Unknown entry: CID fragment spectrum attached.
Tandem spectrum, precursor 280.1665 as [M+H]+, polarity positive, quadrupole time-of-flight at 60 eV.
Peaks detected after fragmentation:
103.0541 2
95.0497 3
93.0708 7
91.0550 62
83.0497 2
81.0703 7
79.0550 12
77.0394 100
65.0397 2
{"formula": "C14H21N3O3", "smiles": "C12(CCOCC1)CC2c1nc(C(C)(C)NC(C)=O)no1"}
